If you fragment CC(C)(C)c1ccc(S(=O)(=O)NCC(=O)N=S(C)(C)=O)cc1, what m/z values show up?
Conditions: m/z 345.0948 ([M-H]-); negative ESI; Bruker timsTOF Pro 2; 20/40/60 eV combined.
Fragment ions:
197.0646;100% (C10H13O2S-) | 345.0950;98% (C14H21N2O4S2-) | 268.1016;24% | 269.0973;19% | 133.1023;11% (C10H13-) | 212.0753;9% (C10H14NO2S-) | 92.0178;5% (C2H6NOS-).
Ion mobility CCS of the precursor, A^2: 186.5
